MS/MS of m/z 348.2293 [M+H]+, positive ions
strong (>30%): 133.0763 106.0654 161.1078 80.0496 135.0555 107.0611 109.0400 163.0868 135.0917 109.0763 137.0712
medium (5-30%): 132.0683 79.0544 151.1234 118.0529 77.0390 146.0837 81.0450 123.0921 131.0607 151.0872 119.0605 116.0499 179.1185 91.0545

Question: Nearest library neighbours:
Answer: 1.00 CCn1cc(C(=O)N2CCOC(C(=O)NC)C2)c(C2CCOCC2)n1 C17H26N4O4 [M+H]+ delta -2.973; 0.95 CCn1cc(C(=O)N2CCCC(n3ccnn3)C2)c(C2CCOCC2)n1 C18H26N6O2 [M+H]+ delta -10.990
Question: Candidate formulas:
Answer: C19H29N3O3 (+3.3 ppm), C13H30N7O2P (+6.2 ppm), C16H33N3O3S (-6.4 ppm), C16H30F5NO (-7.9 ppm); 19 CHNOPSFCl formulas within 10 ppm
Question: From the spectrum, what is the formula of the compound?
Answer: C19H29N3O3
Question: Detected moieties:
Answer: amide; methoxy; pyrazole
Question: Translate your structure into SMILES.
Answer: n1c(C2CCOCC2)c(C(=O)NC2C3CCCC3C2OC)cn1CC
Question: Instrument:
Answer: Bruker timsTOF Pro 2
Question: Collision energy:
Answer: 60 eV
Question: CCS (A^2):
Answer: 185.7
